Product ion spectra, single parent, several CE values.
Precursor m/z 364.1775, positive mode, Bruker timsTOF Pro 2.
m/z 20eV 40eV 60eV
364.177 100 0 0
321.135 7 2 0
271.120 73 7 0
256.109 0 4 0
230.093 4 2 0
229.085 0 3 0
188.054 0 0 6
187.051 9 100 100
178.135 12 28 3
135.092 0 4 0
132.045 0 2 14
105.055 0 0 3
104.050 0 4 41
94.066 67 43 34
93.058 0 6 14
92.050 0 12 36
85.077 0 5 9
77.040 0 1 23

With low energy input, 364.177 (C20H22N5O2+) is the prominent product ion; with high energy input, 187.051 (C10H7N2O2+) is.
- Ion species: [M+H]+
- MS2 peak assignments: 271.120 C14H15N4O2+, 187.051 C10H7N2O2+, 178.135 C10H16N3+, 104.050 C7H6N+, 94.066 C6H8N+, 93.058 C6H7N+, 92.050 C6H6N+, 77.040 C6H5+
- Anyone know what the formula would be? C20H21N5O2
- Canonical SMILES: O=C(c1nn(-c2ccccc2)cc1O)N1CCN(Cc2cccnc2)CC1
